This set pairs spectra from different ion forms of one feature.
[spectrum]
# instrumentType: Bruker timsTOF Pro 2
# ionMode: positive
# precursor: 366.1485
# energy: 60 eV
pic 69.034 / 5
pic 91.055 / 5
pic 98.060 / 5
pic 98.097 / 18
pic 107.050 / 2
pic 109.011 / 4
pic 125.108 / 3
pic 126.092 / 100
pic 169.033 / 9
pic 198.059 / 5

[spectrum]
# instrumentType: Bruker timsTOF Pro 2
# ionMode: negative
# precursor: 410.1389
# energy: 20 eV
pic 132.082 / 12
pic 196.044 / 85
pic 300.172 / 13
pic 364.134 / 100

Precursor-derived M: 365.1412 from 366.1485 as [M+H]+; 365.1407 from 410.1389 as [M+HCOO]-.
Molecular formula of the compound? C17H23N3O4S
What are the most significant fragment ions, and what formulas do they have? from the [M+HCOO]- precursor, 364.134 C17H22N3O4S-, 300.172 C17H22N3O2-, 196.044 C9H10NO2S-, 132.082 C9H10N-
Structure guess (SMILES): CC(CN1CCCC1=O)NC(=O)N1CCS(=O)(=O)c2ccccc2C1
State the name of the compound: 1,1-dioxo-N-[1-(2-oxopyrrolidin-1-yl)propan-2-yl]-2,3,4,5-tetrahydro-1lambda6,4-benzothiazepine-4-carboxamide
